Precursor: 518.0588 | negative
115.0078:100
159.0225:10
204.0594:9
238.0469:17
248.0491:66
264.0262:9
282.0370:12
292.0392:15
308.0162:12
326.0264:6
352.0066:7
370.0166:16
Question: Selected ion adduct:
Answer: [M-H]-
Question: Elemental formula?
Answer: C16H21N7O7S3
Question: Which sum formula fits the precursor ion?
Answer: C16H20N7O7S3-
Question: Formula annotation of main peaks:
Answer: 370.0166 C13H12N3O6S2-, 352.0066 C13H10N3O5S2-, 115.0078 C2H3N4S-
Question: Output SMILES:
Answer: COC1(NC(=O)CSCC(N)C(=O)O)C(=O)N2C(C(=O)O)=C(CSc3nnnn3C)CSC21
Question: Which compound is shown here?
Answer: Cefminox
Question: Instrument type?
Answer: Orbitrap ID-X
Question: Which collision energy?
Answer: 15% (normalized)
